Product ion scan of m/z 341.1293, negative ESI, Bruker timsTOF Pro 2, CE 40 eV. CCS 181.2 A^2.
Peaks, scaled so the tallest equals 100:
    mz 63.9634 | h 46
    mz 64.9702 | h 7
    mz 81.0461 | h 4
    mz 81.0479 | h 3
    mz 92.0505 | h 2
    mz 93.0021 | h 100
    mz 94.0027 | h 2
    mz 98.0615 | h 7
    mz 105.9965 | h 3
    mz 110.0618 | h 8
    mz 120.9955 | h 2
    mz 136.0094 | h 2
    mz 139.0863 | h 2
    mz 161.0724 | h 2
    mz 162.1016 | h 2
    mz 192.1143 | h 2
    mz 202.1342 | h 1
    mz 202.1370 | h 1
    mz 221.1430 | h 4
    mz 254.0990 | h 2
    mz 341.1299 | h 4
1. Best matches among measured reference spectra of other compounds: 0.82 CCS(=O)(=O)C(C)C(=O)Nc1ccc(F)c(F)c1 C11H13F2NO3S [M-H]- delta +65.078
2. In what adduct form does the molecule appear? [M-H]-
3. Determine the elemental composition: C14H22N4O4S
4. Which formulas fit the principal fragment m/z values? 110.0618 C6H8NO-; 93.0021 C2H5O2S-; 63.9634 O2S-
5. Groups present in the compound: lactam; sulfonamide; pyrazole
6. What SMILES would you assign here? CN1C(=O)CCC(CNS(=O)(=O)C2COC2)C1c1cnn(C)c1
